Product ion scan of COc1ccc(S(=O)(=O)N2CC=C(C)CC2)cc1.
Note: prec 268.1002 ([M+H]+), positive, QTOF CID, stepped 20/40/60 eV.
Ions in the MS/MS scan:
big peaks (above 30% of base peak): [171.0116 [C7H7O3S+]; 77.0388 [C6H5+]]
mid-size peaks (5-30%): [107.0500 [C7H7O+]; 92.0263 [C6H4O+]; 123.0449; 200.0382 [C8H10NO3S+]]
small peaks (below 5%): [173.0072; 79.0544 [C6H7+]; 95.0499 [C6H7O+]]
Collision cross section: 155.6
